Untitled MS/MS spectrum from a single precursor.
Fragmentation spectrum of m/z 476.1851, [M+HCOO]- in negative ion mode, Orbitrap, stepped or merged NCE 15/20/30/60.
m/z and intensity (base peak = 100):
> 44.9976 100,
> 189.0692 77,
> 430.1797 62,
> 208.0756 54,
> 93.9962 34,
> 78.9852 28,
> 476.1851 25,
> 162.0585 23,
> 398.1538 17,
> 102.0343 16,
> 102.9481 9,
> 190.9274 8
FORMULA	C22H29N3O4S
SMILES	COC1(CNC(=O)NC(c2ccccc2)c2ccccc2)CCN(S(C)(=O)=O)CC1
